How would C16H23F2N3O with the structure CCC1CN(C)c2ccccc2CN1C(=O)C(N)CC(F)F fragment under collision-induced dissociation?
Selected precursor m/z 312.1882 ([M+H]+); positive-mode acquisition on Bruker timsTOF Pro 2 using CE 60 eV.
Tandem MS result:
144.0813=1.00 = C10H10N+
145.0884=0.53 = C10H11N+
158.0971=0.46 = C8H13FNO+
94.0463=0.37 = C3H6F2N+
118.0655=0.35 = C8H8N+
91.0542=0.34 = C7H7+
134.0969=0.33 = C9H12N+
120.0811=0.26 = C8H10N+
159.0983=0.25
100.0756=0.23 = C5H10NO+
107.0730=0.23 = C7H9N+
132.0800=0.22 = C9H10N+
